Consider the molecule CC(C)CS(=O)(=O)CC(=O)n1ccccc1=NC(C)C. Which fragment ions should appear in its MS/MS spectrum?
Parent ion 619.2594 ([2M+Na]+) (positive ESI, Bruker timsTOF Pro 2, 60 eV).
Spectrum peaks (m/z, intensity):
TALL (> 30 %):
185.0245 [C6H10NaO3S+] / 177.1022 [C10H13N2O+] / 159.0893 [C8H12N2Na+] / 135.0551 [C7H7N2O+]
MEDIUM (5–30 %):
236.0728 / 157.0738 [C8H10N2Na+] / 115.0412 / 80.0465
SHORT (≤ 5 %):
187.0196 / 186.0318 / 137.1100
Ion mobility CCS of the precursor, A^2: 249.2
